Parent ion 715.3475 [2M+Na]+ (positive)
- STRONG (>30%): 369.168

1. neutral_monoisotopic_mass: 346.1794
2. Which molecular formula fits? C21H22N4O
3. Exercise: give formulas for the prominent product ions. 369.168 C21H22N4NaO+
4. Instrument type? Bruker timsTOF Pro 2
5. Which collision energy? 20 eV
6. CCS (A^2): 273.6
